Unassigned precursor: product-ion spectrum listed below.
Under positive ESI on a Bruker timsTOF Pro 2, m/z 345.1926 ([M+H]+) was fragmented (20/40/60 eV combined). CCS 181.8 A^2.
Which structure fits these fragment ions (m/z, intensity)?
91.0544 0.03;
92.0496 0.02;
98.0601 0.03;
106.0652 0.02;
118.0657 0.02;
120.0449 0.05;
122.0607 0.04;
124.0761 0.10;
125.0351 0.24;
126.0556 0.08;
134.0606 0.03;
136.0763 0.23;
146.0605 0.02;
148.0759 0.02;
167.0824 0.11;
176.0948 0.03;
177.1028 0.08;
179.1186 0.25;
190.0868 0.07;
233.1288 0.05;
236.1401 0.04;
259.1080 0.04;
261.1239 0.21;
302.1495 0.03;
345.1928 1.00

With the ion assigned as [M+H]+, the free molecule has mass 345.1926 - 1.0073 = 344.1853.
Entry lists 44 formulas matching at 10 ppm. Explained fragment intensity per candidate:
C18H24N4O3 +1.4 ppm, 100%
C12H25N8O2P +4.4 ppm, 100%
C11H21FN10O2 +5.9 ppm, 100%
Tied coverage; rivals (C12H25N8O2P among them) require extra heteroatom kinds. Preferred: C18H24N4O3, +1.4 ppm, RDBE 9.
Annotated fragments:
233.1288 C13H17N2O2+, loss of C5H8N2O
190.0868 C11H12NO2+, loss of C7H13N3O
179.1186 C10H15N2O+, loss of C8H10N2O2
177.1028 C10H13N2O+, loss of C8H12N2O2
167.0824 C8H11N2O2+, loss of C10H14N2O
136.0763 C8H10NO+, loss of C10H15N3O2
125.0351 C5H5N2O2+, loss of C13H20N2O
124.0761 C7H10NO+, loss of C11H15N3O2
120.0449 C7H6NO+, loss of C11H19N3O2
Pieces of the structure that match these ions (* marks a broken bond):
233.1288 *CCC(=O)N1CCN(c2ccccc2O)CC1
179.1186 *N1CCN(c2ccccc2O)CC1
177.1028 *N1CCN(c2ccccc2O)CC1
167.0824 *C(=O)CCc1nc(C(C)C)no1
Solution: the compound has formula C18H24N4O3 and SMILES CC(C)c1noc(CCC(=O)N2CCN(c3ccccc3O)CC2)n1.
